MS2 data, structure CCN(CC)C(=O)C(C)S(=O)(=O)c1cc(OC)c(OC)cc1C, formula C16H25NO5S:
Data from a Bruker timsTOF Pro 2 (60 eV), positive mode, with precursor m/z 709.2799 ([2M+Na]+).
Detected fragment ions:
[94.0633, 105] (C4H9NNa+); [150.0895, 222] (C7H13NNaO+); [151.0970, 149]; [166.0859, 43]; [239.0359, 48] (C9H12NaO4S+); [366.1354, 1000] (C16H25NNaO5S+)
